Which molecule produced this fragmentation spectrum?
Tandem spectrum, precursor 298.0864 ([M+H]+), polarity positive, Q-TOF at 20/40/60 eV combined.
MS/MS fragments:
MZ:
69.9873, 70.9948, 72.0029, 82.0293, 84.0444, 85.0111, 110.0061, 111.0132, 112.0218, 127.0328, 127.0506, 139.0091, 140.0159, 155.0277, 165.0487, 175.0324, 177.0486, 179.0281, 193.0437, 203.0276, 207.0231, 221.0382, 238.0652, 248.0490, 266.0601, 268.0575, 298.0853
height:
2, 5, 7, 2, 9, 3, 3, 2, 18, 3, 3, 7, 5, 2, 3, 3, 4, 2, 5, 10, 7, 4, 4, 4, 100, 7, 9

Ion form [M+H]+; neutral M computed as 298.0864 - 1.0073 = 297.0791.
Even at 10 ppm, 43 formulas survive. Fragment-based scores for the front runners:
C9H16FN3O5S -1.2 ppm, 75%
C12H15N3O4S +2.7 ppm, 94%
C7H16ClN7O2S +5.6 ppm, 91%
Candidate C12H15N3O4S preferred (+2.7 ppm, RDBE 7); candidates such as C7H16ClN7O2S achieve the same coverage only with more heteroatom kinds.
How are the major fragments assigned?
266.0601 C11H12N3O3S+, loss of methanol (CH4O)
203.0276 C10H7N2OS+, loss of C2H9NO3
139.0091 C6H5NOS+, loss of C6H11N2O3
112.0218 C5H6NS+, loss of C7H10N2O4
84.0444 C4H6NO+, loss of C8H10N2O3S
Hence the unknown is COCc1nc(C)c(C(=O)NC2CCC(=O)NC2=O)s1, corresponding to C12H15N3O4S.
